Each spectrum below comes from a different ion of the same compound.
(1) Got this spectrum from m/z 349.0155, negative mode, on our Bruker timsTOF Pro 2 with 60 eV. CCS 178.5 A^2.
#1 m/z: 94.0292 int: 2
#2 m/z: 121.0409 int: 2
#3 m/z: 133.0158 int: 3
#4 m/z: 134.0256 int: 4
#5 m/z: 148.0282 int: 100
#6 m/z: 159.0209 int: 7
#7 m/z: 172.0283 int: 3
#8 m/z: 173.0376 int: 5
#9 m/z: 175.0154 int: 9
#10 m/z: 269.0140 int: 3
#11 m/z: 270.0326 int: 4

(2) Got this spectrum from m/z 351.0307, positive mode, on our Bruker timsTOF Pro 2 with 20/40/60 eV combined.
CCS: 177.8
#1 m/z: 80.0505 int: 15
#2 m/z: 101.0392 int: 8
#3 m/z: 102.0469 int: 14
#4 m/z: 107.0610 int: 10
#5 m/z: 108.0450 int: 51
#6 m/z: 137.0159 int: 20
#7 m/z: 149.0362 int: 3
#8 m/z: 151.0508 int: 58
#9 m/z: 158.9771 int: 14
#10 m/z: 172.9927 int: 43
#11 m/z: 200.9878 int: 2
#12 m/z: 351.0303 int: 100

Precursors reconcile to 350.0228 from 349.0155 as [M-H]-; 350.0234 from 351.0307 as [M+H]+.
1. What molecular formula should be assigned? C16H12Cl2N2O3
2. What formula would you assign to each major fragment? from the [M-H]- precursor, 175.0154 C8H3N2O3-; 172.0283 C9H4N2O2-; 159.0209 C8H3N2O2-; 148.0282 C7H4N2O2-; 134.0256 C7H4NO2-
3. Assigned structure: c1ccc(CCC(=O)Nc2ccc3oc(=O)[nH]c3c2)c(Cl)c1Cl
